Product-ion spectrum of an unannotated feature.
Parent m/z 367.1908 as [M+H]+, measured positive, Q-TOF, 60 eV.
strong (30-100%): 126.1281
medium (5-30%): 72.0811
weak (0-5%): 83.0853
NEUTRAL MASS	366.1823
FRAGMENTS	126.1281 C8H16N+, 72.0811 C4H10N+
FORMULA	C18H27ClN4O2
SMILES	CC(C(=O)NC1CCN(C(=O)c2cc(Cl)c[nH]2)C1)N1CCCCCC1
